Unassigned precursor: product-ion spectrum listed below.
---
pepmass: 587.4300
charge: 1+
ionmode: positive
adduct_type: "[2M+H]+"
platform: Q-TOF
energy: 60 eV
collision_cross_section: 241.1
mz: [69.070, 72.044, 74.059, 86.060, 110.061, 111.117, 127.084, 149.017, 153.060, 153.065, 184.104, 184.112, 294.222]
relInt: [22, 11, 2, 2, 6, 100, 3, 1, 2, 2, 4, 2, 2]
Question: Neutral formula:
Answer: C16H27N3O2
Question: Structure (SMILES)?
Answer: CCc1noc(C)c1NC(=O)N(C)C(C)C1CCCCC1
